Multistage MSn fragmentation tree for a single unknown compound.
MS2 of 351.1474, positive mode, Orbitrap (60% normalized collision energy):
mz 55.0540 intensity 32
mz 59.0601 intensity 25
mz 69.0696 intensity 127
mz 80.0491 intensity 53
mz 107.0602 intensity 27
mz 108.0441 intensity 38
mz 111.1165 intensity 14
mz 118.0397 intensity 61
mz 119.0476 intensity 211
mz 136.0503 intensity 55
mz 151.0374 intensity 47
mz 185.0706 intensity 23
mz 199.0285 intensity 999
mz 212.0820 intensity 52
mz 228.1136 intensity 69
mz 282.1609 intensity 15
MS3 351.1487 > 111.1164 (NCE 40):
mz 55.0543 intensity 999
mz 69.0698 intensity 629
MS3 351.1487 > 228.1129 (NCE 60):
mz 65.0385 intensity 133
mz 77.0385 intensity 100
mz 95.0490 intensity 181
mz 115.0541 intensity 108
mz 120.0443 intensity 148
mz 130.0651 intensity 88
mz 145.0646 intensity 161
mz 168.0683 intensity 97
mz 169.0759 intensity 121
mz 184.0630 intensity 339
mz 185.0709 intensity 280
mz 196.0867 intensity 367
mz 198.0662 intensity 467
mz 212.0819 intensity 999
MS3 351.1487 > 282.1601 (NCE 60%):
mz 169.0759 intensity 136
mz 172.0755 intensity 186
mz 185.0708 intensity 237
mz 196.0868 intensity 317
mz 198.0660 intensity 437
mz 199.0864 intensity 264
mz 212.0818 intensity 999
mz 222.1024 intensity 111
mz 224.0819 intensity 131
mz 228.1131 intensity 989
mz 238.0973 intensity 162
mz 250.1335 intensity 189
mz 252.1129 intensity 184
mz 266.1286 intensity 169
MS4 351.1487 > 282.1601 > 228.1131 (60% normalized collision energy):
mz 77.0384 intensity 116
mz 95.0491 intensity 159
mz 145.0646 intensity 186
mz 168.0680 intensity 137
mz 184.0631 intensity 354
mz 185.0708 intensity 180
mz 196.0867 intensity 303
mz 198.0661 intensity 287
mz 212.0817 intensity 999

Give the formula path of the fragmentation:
C16H23N4O3S+ -(C8H8N4O3S)-> C8H15+
{"adduct": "[M+H]+", "formula": "C16H22N4O3S", "smiles": "CC1(C)CCCCC1CC(=O)NS(=O)(=O)c1ccc2n[nH]nc2c1"}
